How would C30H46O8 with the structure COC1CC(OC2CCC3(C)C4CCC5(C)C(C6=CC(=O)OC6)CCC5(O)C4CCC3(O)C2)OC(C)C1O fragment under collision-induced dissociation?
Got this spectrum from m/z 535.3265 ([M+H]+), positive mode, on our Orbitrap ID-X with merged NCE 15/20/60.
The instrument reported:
big peaks:
69.0332; 95.0489; 113.0596; 145.0859; 337.2171; 355.2276; 373.2386
mid-size peaks:
59.0489; 67.0539; 81.0697; 105.0695; 391.2499
